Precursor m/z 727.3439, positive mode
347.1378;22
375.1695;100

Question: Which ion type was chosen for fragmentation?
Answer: [2M+Na]+
Question: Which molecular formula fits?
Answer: C21H24N2O3
Question: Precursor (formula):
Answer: C42H48N4NaO6+
Question: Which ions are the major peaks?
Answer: 347.1378 C19H20N2NaO3+
Question: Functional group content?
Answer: amide, benzene ring
Question: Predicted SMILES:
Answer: c1cc(C2CCC2)ccc1C(=O)NCC(=O)Nc1ccc(OCC)cc1
Question: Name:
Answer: 2-[(4-cyclobutylphenyl)formamido]-N-(4-ethoxyphenyl)acetamide
Question: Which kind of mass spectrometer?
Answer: Bruker timsTOF Pro 2
Question: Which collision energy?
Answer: 60 eV
Question: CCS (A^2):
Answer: 286.7
